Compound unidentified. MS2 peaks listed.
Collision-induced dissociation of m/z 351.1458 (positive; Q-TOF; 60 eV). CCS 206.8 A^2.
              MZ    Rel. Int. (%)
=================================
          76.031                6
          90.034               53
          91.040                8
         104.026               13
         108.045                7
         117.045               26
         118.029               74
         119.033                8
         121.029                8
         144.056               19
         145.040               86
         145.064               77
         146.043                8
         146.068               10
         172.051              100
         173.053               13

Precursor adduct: [M+H]+. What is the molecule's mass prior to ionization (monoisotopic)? 350.1379. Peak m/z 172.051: C9H6N3O+. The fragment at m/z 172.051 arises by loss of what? C10H13NO2. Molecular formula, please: C19H18N4O3. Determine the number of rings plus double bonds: 13. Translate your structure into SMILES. C(=O)(Nc1ccc(C(=O)OC(C)C)cc1)c1ccc(-n2cncn2)cc1.
